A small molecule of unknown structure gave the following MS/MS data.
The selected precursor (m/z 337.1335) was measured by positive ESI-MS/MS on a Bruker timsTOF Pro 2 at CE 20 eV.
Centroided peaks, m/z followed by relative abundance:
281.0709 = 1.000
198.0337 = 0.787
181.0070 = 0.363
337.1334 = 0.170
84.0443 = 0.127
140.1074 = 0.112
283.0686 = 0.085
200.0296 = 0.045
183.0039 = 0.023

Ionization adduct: [M+H]+
Q: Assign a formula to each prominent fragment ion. 281.0709 C11H13N4O3S+, 181.0070 C7H5N2O2S+, 140.1074 C8H14NO+, 84.0443 C4H6NO+
Formula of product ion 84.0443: C4H6NO+
Characteristic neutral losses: C4H8 (butene) to 281.0709
Give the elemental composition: C15H20N4O3S
Which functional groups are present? amide; lactam; thioether; pyrimidine
What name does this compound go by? N-(1-tert-butyl-5-oxopyrrolidin-3-yl)-5-oxo-2H,3H,5H-[1,3]thiazolo[3,2-a]pyrimidine-6-carboxamide
Translate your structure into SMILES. c1nc2n(c(=O)c1C(=O)NC1CC(=O)N(C(C)(C)C)C1)CCS2
